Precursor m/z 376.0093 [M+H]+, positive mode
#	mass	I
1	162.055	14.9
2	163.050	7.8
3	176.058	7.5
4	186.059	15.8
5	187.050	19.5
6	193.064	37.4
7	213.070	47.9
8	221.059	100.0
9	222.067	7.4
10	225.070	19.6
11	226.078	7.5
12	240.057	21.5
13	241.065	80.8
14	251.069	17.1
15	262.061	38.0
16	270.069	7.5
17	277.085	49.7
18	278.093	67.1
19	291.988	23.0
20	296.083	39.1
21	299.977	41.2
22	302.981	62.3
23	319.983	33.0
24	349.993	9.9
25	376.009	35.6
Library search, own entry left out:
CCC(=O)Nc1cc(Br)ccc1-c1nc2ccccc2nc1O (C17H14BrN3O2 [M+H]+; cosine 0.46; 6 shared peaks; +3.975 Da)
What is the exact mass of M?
375.0019
Molecular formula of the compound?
C16H11BrFN3O2
Which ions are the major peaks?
319.983 C13H8BrFN3O+; 299.977 C13H7BrN3O+; 296.083 C16H11FN3O2+; 278.093 C16H12N3O2+; 277.085 C16H11N3O2+; 262.061 C15H8N3O2+; 240.057 C13H7FN3O+; 187.050 C10H7N2O2+
Unsaturation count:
12
Structure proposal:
c1c2c(cc3c(Nc4cccc(Br)c4F)ncnc13)OCCO2
Instrument:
Orbitrap ID-X
Energy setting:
NCE 60
